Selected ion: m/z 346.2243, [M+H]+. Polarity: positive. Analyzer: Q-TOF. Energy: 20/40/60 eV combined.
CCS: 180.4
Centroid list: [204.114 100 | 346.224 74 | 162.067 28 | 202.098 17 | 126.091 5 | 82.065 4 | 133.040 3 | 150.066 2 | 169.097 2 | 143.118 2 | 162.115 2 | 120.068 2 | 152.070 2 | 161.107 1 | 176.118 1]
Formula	C18H27N5O2
Smiles	NC(=O)CC1CCN(C(=O)NCc2ccnc(N3CCCC3)c2)CC1
